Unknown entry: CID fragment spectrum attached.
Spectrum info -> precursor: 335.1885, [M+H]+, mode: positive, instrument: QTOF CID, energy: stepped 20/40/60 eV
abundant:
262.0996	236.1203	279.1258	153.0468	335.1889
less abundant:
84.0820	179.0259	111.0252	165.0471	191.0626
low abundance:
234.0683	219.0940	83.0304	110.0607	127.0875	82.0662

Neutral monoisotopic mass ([M+H]+): 335.1885 - 1.0073 = 334.1812 Da
formula_candidates=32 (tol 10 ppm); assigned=C17H23FN4O2; error=+2.2 ppm; rdbe=8
Interpreting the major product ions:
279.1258 C13H16FN4O2+, loss of butene (C4H8)
262.0996 C13H13FN3O2+, loss of C4H11N
236.1203 C12H15FN3O+, loss of C5H9NO
153.0468 C7H6FN2O+, loss of C10H18N2O
84.0820 C5H10N+, loss of C12H14FN3O2; tetrahydropyridinium (piperidine type)
Likely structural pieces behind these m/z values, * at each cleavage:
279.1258 *NC(=O)N1CCC(Nc2nc3cc(F)ccc3o2)CC1
262.0996 *C(=O)N1CCC(Nc2nc3cc(F)ccc3o2)CC1
236.1203 *N1CCC(Nc2nc3cc(F)ccc3o2)CC1
153.0468 *Nc1nc2cc(F)ccc2o1
Solution: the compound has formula C17H23FN4O2 and SMILES CC(C)(C)NC(=O)N1CCC(Nc2nc3cc(F)ccc3o2)CC1.
